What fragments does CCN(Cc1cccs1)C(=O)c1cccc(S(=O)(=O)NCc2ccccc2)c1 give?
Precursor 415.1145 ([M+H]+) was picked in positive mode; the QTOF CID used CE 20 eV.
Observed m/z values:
91.0547 3 C7H7+
97.0113 98 C5H5S+
99.0070 6
184.0073 3 C7H6NO3S+
187.0581 4
241.0643 4 C10H13N2O3S+
274.0538 100 C14H12NO3S+
276.0522 9
331.1114 29 C17H19N2O3S+
333.1086 2
415.1160 25 C21H23N2O3S2+
